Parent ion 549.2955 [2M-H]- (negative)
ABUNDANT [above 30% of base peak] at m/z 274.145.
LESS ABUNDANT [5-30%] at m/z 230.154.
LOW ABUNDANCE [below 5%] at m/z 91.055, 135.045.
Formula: C16H21NO3
Fragments: 274.145 C16H20NO3-, 230.154 C15H20NO-, 135.045 C8H7O2-, 91.055 C7H7-
Smiles: O=C(Cc1cccc(C(=O)O)c1)NCC1CCCCC1
Instrument: Bruker timsTOF Pro 2
Collision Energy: 20/40/60 eV combined
Ccs: 233.1
